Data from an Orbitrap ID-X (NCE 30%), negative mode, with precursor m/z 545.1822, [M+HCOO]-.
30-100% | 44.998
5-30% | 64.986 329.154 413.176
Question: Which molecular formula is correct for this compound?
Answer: C25H31F3O5S
Question: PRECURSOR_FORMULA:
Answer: C26H32F3O7S-
Question: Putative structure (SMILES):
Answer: CCC(=O)OC1(C(=O)SCF)C(C)CC2C3CC(F)C4=CC(=O)C=CC4(C)C3(F)C(O)CC21C
Question: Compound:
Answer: Fluticasone propionate
